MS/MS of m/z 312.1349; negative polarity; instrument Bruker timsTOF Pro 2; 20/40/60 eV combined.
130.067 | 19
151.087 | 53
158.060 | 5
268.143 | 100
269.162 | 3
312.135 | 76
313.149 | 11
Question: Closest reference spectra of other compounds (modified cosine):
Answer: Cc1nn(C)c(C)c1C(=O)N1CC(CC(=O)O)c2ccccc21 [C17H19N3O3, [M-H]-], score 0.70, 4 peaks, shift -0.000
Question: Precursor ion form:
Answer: [M-H]-
Question: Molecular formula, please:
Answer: C17H19N3O3
Question: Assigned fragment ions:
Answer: 268.143 C16H18N3O-, 158.060 C10H8NO-, 151.087 C8H11N2O-, 130.067 C9H8N-
Question: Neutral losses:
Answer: CO2 (carbon dioxide) to 268.143
Question: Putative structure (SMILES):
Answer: CCc1cc(C(=O)N2CC(CC(=O)O)c3ccccc32)n(C)n1
